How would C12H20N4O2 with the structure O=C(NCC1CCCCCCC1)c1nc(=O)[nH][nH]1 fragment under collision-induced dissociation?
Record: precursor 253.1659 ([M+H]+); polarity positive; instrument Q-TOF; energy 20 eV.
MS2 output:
   Peak m/z  norm. int.
     69.070           5
     83.085           5
    112.015          16
    129.041          86
    253.166         100
